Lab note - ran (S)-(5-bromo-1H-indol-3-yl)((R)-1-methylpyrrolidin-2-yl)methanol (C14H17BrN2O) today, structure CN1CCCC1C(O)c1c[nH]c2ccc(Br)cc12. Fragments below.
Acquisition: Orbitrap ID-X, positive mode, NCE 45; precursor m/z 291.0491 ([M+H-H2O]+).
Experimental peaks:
5 to 30%: [44.0495; 70.0650; 84.0807; 130.0650; 183.0914; 184.0996; 211.1234; 276.0261]
over 30%: [96.0807; 207.9757; 212.1310; 291.0494]
